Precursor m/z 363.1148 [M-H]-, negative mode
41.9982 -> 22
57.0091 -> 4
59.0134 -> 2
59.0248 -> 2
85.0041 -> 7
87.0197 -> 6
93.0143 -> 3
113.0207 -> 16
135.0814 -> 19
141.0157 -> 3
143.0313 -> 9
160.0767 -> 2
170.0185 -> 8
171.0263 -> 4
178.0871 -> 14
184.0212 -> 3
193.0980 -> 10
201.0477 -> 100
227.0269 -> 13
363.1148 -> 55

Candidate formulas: C19H19F3N2S (-0.1 ppm), C22H21O3P (-2.1 ppm), C15H22ClF5O2 (-2.1 ppm), C16H26ClFN2S2 (+3.0 ppm), C18H18F2N2O4 (-3.8 ppm); 57 CHNOPSFCl formulas within 5 ppm
Q: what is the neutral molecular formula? C18H18F2N2O4
Fragmentation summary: 201.0477 C8H7F2N2O2-; 135.0814 C9H11O-; 41.9982 CNO-
Which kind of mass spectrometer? Orbitrap ID-X
Energy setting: NCE 20/30/60 merged
